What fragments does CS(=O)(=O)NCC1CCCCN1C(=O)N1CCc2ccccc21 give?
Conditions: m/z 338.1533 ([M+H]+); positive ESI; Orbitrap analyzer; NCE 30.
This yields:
120.080:86 C8H10N+;141.102:100 C7H13N2O+;146.060:74 C9H8NO+;165.054:43;219.080:21 C8H15N2O3S+
